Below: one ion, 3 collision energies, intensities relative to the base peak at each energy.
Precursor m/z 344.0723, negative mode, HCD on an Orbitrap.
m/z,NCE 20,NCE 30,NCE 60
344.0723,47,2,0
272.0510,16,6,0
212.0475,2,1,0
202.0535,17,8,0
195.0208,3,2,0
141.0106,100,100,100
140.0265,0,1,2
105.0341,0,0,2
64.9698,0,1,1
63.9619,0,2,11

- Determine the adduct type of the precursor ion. [M-H]-
- Fragmentation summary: 272.0510 C12H15ClNO2S-, 202.0535 C8H12NO3S-, 141.0106 C7H6ClO-, 63.9619 O2S-
- Formula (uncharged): C15H20ClNO4S
- Molecular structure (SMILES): Cc1ccc(Cl)c(OC(C)C(=O)NC2CCS(=O)(=O)CC2)c1
